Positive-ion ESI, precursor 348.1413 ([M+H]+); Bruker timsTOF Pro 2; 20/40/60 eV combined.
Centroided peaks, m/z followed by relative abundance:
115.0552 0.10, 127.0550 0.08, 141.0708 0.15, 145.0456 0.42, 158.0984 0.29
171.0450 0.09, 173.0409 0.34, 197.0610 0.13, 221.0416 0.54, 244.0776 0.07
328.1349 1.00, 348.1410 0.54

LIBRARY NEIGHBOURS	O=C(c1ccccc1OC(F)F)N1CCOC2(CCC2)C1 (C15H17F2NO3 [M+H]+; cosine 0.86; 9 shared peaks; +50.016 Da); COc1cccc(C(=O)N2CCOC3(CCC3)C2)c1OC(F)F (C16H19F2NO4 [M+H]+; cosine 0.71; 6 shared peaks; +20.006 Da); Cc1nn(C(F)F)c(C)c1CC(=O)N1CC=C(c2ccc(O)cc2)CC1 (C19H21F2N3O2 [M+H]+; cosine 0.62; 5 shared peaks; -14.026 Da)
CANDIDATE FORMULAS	C19H19F2NO3 (+2.1 ppm), C11H26FN3O4S2 (-2.5 ppm), C10H24F2N5O2PS (-4.7 ppm), C10H27ClN5O2PS (+8.2 ppm); 66 CHNOPSFCl formulas within 10 ppm
FORMULA	C19H19F2NO3
GROUPS	amide, benzene ring, morpholine
SMILES	O=C(c1cc2ccccc2cc1OC(F)F)N1CCOC2(CCC2)C1
